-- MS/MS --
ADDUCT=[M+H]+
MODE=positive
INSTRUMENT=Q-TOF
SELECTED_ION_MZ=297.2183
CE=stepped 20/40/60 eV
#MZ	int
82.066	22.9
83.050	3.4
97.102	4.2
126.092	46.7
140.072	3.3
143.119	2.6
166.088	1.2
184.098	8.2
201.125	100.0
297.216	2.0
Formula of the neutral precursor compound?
C16H28N2O3
Any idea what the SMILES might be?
O=C(N)CC1CCN(C(=O)COC2CCCCC2C)CC1
